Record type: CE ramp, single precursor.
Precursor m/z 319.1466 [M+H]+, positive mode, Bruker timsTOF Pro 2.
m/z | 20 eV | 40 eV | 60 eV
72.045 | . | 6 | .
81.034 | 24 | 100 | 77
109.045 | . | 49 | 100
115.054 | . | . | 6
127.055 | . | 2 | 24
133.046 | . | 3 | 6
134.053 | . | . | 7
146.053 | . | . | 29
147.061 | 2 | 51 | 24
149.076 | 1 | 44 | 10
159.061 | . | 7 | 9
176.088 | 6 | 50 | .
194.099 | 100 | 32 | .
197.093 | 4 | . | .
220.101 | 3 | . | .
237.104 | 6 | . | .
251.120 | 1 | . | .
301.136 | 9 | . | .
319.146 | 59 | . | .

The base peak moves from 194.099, C11H13FNO+, at the lowest energy to 109.045, C7H6F+, at the highest.
{"formula": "C17H19FN2O3", "smiles": "O=C(CN1CC(O)CC1c1cccc(F)c1)NCc1ccco1"}
